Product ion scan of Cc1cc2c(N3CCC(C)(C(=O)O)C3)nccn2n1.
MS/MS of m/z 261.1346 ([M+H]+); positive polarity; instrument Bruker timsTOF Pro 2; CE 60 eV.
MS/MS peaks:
masses = [78.0345, 82.0659, 91.0306, 92.0375, 93.0473, 105.0453, 119.0573, 120.0561, 131.0585, 132.0572, 133.0648, 134.0698, 146.0718, 147.0693, 158.0713, 172.0837, 173.0830, 184.0841, 185.0830, 199.0983];
heights = [25, 29, 25, 41, 46, 44, 30, 100, 33, 98, 43, 26, 38, 40, 34, 31, 52, 29, 38, 93];
